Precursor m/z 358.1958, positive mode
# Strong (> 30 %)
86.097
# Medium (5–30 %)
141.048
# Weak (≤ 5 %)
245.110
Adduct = [M+H]+
Neutral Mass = 357.1875
Candidate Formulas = C19H32ClNOS (-2.2 ppm), C20H27N3OS (+2.9 ppm), C12H23N9O4 (+3.4 ppm), C15H27F4N3S (+6.6 ppm), C20H24FN3O2 (+9.2 ppm); 45 CHNOPSFCl formulas within 10 ppm
Formula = C20H27N3OS
Fragments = 141.048 C6H9N2S+, 86.097 C5H12N+
Rdbe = 9
Name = N-methyl-2-[methyl(propan-2-yl)amino]-N-(6-phenyl-4,5,6,7-tetrahydro-1,3-benzothiazol-2-yl)acetamide
Smiles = CC(C)N(C)CC(=O)N(C)c1nc2c(s1)CC(c1ccccc1)CC2
Instrument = Bruker timsTOF Pro 2
Collision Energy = 60 eV
Ccs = 195.8
